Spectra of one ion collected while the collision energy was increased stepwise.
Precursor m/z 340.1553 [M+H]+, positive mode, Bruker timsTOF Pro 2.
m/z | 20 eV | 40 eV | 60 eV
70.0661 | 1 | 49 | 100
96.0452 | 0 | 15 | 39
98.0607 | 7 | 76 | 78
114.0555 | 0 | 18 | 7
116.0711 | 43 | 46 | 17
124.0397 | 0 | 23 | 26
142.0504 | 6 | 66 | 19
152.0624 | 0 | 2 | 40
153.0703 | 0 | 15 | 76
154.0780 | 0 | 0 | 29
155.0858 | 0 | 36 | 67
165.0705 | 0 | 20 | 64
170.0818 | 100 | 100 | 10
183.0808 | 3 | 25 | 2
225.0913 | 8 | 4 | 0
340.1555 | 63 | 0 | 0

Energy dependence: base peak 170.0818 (C8H12NO3+) at low CE -> 70.0661 (C4H8N+) at high CE.
- Based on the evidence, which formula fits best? C20H21NO4
- Tentative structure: O=C(O)C1CCN(C(=O)CCOc2ccccc2-c2ccccc2)C1
